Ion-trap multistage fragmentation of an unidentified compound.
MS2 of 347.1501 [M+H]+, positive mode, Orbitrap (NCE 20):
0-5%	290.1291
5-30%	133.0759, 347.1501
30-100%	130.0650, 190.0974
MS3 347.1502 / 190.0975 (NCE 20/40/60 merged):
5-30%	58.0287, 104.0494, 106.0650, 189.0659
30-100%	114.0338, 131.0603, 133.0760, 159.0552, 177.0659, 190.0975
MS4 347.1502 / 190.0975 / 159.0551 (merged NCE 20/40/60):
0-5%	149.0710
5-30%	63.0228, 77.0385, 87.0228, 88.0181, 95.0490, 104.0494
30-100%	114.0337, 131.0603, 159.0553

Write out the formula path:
C20H19N4O2+, minus C10H7NO gives C10H12N3O+, minus CH5N gives C9H7N2O+
- From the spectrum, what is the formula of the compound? C20H18N4O2
- Best-matching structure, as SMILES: CNC(=O)c1cc2cc(NC(=O)Cc3c[nH]c4ccccc34)ccc2[nH]1
